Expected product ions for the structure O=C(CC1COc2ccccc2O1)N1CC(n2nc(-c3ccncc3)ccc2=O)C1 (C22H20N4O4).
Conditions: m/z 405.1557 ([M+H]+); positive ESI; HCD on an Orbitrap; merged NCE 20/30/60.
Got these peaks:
| mz | I(rel) | label |
| :--- | :--- | :--- |
| 56.049 | 8 | C3H6N+ |
| 130.066 | 4 | C9H8N+ |
| 131.060 | 3 |  |
| 135.044 | 19 | C8H7O2+ |
| 145.076 | 8 |  |
| 147.055 | 27 |  |
| 159.055 | 10 |  |
| 173.071 | 4 |  |
| 174.066 | 21 | C9H8N3O+ |
| 184.087 | 3 | C11H10N3+ |
| 200.082 | 21 | C11H10N3O+ |
| 212.082 | 27 | C12H10N3O+ |
| 229.108 | 20 | C12H13N4O+ |
| 230.092 | 52 |  |
| 232.097 | 29 | C13H14NO3+ |
| 405.156 | 100 | C22H21N4O4+ |
